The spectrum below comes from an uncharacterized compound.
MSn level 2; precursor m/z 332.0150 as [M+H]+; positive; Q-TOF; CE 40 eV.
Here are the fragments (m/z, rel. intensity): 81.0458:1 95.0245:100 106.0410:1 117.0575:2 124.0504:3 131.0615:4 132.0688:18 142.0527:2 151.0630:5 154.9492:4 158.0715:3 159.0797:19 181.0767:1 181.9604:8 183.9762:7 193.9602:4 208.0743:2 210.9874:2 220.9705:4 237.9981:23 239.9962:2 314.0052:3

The [M+H]+ assignment implies a neutral mass of 332.0150 - 1.0073 = 331.0077 Da.
The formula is C13H10BrN5O (+2.6 ppm, RDBE 11).
Major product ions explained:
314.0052 C13H9BrN5+, loss of water (H2O)
237.9981 C9H9BrN3+, loss of C4H2N2O
220.9705 C9H6BrN2+, loss of C4H5N3O
158.0715 C9H8N3+, loss of C4H3BrN2O
154.9492 C6H4Br+, loss of C7H7N5O
95.0245 C4H3N2O+, loss of C9H8BrN3
Substructure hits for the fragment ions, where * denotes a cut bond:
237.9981 *Nc1cnn(-c2ccccc2Br)c1
220.9705 *c1cnn(-c2ccccc2Br)c1
158.0715 *Nc1cnn(-c2ccccc2*)c1
154.9492 *c1ccccc1Br
Structure: O=C(Nc1cnn(-c2ccccc2Br)c1)c1cc[nH]n1 (C13H10BrN5O).
